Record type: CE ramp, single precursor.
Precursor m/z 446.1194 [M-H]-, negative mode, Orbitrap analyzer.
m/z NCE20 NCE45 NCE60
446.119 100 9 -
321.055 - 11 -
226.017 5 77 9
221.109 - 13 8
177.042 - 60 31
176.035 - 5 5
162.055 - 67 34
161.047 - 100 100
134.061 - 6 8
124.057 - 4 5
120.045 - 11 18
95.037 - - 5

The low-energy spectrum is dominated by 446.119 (C21H21FN3O5S-), the high-energy spectrum by 161.047 (C9H7NO2-).
For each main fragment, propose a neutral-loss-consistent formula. 321.055 C14H13N2O5S-, 226.017 C9H8NO4S-, 162.055 C9H8NO2-, 161.047 C9H7NO2-, 120.045 C7H6NO-. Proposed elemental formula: C21H22FN3O5S. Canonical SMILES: Cc1ccc(NC(=O)C2CCCN2S(=O)(=O)c2cc3c(cc2C)NC(=O)CO3)cc1F.
